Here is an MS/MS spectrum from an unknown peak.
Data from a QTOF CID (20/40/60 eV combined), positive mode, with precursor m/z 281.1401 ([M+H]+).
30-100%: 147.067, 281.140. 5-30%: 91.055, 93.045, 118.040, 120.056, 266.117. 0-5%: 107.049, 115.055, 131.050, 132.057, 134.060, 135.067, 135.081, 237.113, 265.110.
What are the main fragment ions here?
266.117 C15H14N4O+, 147.067 C7H7N4+, 120.056 C6H6N3+, 118.040 C6H4N3+, 91.055 C7H7+
So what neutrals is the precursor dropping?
CH3 (a methyl radical) to 266.117
Candidate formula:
C16H16N4O
Ring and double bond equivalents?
11
Any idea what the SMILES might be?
COc1ccc2c(c1)CN(c1ncnc3[nH]ccc13)CC2
